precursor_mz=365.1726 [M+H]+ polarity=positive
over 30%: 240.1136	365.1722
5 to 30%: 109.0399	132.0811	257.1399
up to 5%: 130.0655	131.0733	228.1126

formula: C19H20N6O2
precursor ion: C19H21N6O2+
fragments: 257.1399 C14H17N4O+, 240.1136 C14H14N3O+, 132.0811 C9H10N+, 131.0733 C9H9N+, 109.0399 C5H5N2O+
rdbe: 13
smiles: Cc1cc(C(=O)NCc2ccc3c(c2)CN(C(=O)c2cc(C)n[nH]2)C3)[nH]n1
instrument: Bruker timsTOF Pro 2
collision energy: 20 eV
ccs: 199.7
